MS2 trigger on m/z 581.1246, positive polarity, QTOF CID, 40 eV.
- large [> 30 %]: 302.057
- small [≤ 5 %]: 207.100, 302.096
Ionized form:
[2M+Na]+
How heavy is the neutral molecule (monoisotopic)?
279.0678
Give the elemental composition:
C12H13N3O3S
Identify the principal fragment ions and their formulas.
302.057 C12H13N3NaO3S+
